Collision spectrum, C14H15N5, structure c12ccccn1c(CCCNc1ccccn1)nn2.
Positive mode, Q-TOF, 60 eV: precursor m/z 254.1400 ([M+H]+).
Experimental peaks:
30-100% at m/z 78.0348	93.0455	132.0565	160.0879.
5-30% at m/z 80.0500	107.0617	117.0579	120.0561.
